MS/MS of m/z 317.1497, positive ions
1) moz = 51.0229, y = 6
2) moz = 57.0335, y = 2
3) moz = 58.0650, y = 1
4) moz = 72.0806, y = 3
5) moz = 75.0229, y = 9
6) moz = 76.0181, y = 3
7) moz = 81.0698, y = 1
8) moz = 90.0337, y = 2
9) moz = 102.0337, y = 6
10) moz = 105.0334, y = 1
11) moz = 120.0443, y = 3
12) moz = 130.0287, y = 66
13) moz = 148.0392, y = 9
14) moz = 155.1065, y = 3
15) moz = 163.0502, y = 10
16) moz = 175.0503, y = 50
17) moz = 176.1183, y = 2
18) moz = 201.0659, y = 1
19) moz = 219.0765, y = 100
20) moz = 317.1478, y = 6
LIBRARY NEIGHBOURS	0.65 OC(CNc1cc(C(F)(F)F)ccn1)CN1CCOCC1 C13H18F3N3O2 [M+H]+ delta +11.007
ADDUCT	[M+H]+
CANDIDATE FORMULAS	C17H20N2O4 (+0.4 ppm), C10H26ClN4O3P (-2.2 ppm), C14H24ClF3O2 (+2.3 ppm), C20H19F3 (-4.6 ppm), C18H21FN2S (+4.7 ppm); 23 CHNOPSFCl formulas within 5 ppm
FORMULA	C17H20N2O4
RDBE	9
SMILES	O=c1[nH]n(CC2COC3(CCCCC3)O2)c(=O)c2ccccc12
INSTRUMENT	Orbitrap ID-X, MSn scans merged into one pseudo-MS2
COLLISION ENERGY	NCE 15/20/40/45/60 merged
